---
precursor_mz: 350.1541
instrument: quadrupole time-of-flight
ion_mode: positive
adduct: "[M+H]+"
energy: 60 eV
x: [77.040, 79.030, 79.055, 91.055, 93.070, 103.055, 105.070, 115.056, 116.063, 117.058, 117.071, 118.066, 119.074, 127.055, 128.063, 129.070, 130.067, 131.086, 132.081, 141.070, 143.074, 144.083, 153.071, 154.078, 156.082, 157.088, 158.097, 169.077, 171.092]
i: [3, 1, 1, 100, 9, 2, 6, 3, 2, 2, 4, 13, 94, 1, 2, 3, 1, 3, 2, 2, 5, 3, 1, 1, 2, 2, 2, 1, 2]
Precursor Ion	C17H24N3O3S+
Fragments	119.074 C8H9N+; 118.066 C8H8N+; 91.055 C7H7+
Diagnostic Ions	91.055 = benzyl/tropylium, 77.040 = phenyl
Formula	C17H23N3O3S
Smiles	COCC1(S(=O)(=O)NCc2ccc(Cn3cccn3)cc2)CCC1
Name	1-(methoxymethyl)-N-({4-[(1H-pyrazol-1-yl)methyl]phenyl}methyl)cyclobutane-1-sulfonamide
